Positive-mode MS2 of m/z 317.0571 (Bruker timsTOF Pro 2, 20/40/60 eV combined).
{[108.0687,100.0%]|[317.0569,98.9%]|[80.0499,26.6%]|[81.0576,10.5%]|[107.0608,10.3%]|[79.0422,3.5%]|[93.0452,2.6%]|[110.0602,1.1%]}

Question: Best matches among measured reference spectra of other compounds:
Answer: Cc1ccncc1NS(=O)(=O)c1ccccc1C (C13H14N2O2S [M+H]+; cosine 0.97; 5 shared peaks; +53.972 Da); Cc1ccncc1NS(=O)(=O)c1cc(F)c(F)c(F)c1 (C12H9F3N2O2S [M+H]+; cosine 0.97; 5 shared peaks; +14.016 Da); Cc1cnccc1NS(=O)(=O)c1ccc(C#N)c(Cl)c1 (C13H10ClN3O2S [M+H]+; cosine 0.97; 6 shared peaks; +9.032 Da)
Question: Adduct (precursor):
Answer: [M+H]+
Question: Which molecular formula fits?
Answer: C13H11F3N2O2S
Question: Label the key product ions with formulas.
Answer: 108.0687 C6H8N2+; 107.0608 C6H7N2+; 80.0499 C5H6N+; 79.0422 C5H5N+
Question: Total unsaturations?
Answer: 8
Question: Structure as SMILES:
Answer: c1cncc(C)c1NS(=O)(=O)c1ccc(C(F)(F)F)cc1
Question: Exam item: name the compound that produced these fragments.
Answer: N-(3-methylpyridin-4-yl)-4-(trifluoromethyl)benzene-1-sulfonamide
